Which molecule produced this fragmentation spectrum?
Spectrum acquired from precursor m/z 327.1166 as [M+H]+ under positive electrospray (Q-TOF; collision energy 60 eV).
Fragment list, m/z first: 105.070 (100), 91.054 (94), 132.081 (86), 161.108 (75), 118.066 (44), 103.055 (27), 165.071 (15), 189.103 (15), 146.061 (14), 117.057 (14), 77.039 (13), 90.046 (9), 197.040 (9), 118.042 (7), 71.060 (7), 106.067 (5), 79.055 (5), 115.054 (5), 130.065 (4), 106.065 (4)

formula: C18H18N2O2S
groups: amide; lactam; thioether; benzene ring; piperazine
smiles: O=C1CN(C(=O)C(Sc2ccccc2)c2ccccc2)CCN1
name: 4-[2-phenyl-2-(phenylsulfanyl)acetyl]piperazin-2-one
